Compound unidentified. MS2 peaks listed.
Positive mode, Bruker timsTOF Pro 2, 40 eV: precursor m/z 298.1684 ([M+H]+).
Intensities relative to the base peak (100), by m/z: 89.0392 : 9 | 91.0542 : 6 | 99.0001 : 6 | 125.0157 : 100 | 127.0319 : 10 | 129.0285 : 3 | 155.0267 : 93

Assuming [M+H]+, what neutral mass results? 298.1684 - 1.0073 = 297.1611 Da.
Taking C15H24ClN3O from the 19 candidates at 10 ppm (+1.1 ppm error, RDBE 5).
Subformula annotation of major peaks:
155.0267 C8H8ClO+, loss of C7H17N3
127.0319 C7H8Cl+, loss of C8H17N3O
125.0157 C7H6Cl+, loss of C8H19N3O; chlorobenzyl
99.0001 C5H4Cl+, loss of C10H21N3O
91.0542 C7H7+, loss of C8H18ClN3O; benzyl/tropylium
89.0392 C7H5+, loss of C8H20ClN3O
The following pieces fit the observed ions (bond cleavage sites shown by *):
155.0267 *Cc1cc(Cl)ccc1OC
127.0319 *Cc1cc(Cl)ccc1*
125.0157 *Cc1cc(Cl)ccc1*
Best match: c1cc(Cl)cc(CN2CCN(CCCN)CC2)c1OC [C15H24ClN3O]
